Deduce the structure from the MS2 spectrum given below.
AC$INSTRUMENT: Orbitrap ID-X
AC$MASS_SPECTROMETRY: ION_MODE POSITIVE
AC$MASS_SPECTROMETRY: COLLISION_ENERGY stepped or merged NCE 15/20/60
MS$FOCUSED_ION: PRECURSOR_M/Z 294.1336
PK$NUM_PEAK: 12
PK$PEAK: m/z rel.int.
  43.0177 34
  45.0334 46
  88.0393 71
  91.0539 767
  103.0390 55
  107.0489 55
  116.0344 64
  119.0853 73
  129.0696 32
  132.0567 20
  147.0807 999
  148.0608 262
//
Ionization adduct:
[M+H]+
Formula, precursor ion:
C15H20NO5+
Which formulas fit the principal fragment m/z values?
148.0608 C5H10NO4+; 147.0807 C10H11O+; 119.0853 C9H11+; 116.0344 C4H6NO3+; 107.0489 C7H7O+; 103.0390 C4H7O3+; 91.0539 C7H7+; 88.0393 C3H6NO2+
Proposed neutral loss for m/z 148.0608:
C10H10O
Any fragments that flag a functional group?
91.0539 = benzyl/tropylium
Composition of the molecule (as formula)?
C15H19NO5
Number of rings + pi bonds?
7
In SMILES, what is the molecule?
COC(=O)COCC(=O)NC1CC(C)Oc2ccccc21
